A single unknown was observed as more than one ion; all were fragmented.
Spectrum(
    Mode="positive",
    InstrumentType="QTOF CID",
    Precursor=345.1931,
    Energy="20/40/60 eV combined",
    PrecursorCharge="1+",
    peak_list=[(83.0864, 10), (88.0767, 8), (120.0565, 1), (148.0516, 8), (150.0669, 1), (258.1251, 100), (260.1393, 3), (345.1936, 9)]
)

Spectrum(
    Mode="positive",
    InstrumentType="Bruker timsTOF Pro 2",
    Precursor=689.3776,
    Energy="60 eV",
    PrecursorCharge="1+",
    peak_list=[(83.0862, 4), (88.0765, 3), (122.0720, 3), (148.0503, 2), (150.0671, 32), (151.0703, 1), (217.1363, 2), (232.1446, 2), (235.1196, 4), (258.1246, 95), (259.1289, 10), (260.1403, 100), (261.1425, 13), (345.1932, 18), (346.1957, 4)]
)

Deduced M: 344.1858 from 345.1931 as [M+H]+, 344.1852 from 689.3776 as [2M+H]+.
Question: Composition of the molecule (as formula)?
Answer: C18H24N4O3
Question: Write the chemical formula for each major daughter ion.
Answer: from the [2M+H]+ precursor, 345.1932 C18H25N4O3+, 260.1403 C14H18N3O2+, 258.1246 C14H16N3O2+, 150.0671 C7H8N3O+, 83.0862 C6H11+
Question: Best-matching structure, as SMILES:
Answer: c1(CN2CCOCC2)c[nH]c(=O)c(-c2noc(C3CCCCC3)n2)c1
Question: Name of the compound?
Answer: 3-(5-cyclohexyl-1,2,4-oxadiazol-3-yl)-5-[(morpholin-4-yl)methyl]-1,2-dihydropyridin-2-one
